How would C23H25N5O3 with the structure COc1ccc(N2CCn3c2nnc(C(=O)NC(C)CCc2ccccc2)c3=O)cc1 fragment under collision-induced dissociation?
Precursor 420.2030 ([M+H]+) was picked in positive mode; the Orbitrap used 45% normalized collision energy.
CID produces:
LARGE (30-100%): 289.093
MEDIUM (5-30%): 91.054 188.082 189.089 243.088 271.083
SMALL (0-5%): 162.079 215.093 228.064 245.104 270.099
